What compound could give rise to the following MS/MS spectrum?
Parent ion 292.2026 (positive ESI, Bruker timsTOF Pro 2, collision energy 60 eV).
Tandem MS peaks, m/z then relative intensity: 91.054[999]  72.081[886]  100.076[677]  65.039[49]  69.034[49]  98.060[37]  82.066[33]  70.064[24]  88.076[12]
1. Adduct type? [M+H]+
2. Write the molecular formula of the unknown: C16H25N3O2
3. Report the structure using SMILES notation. CC(CCc1ccccc1)NC(=O)NCC(C)(C)C(N)=O
